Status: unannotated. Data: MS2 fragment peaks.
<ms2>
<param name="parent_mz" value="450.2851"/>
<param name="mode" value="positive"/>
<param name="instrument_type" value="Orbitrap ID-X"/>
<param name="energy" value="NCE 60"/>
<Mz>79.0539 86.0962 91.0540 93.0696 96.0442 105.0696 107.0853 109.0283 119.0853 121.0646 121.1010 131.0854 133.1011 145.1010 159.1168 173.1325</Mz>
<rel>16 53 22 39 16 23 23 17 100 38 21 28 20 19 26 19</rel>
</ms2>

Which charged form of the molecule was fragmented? [M+H]+. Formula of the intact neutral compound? C25H39NO6. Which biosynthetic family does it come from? Alkaloids > Pseudoalkaloids. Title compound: Amiaspochalasin I. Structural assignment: COC(=O)C=CC(O)C(O)CCC(C)=CC1C=C(C)C(C)C2C(CC(C)C)NC(=O)C12O.
